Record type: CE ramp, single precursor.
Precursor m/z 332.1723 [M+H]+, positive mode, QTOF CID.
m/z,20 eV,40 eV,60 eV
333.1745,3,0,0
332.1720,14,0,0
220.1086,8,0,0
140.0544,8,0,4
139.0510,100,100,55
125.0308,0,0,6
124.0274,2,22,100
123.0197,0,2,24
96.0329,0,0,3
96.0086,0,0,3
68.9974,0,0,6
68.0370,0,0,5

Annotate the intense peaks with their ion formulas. 139.0510 C6H7N2O2+, 123.0197 C5H3N2O2+. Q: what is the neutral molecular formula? C16H21N5O3. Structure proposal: COc1c(C(=O)N2CC3CCCC3(c3nc(C)no3)C2)cnn1C.
